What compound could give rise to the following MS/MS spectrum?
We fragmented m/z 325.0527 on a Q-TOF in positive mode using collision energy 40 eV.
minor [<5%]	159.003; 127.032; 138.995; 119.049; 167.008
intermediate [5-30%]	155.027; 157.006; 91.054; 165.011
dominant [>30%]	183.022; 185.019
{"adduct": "[M+H]+", "neutral_mass": "324.0448", "precursor_ion": "C13H14ClN4O2S+", "fragments": "165.011 C9H6ClO+; 157.006 C7H6ClO2+; 155.027 C8H8ClO+; 91.054 C7H7+", "diagnostic_ions": "91.054 = benzyl/tropylium", "formula": "C13H13ClN4O2S", "rdbe": "9", "groups": "aniline nitrogen, thioether, benzene ring, pyrimidine, aryl chloride", "smiles": "Nc1cc(N)nc(SCc2cc(Cl)c3c(c2)OCCO3)n1"}
